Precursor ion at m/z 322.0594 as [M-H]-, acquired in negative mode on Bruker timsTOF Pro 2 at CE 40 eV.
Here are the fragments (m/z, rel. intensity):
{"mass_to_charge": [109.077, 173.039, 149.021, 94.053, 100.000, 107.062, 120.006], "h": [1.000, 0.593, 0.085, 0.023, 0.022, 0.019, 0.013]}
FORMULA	C10H12F3N5O2S
SMILES	Cc1nn(C)c(C)c1S(=O)(=O)Nc1cc(C(F)(F)F)n[nH]1
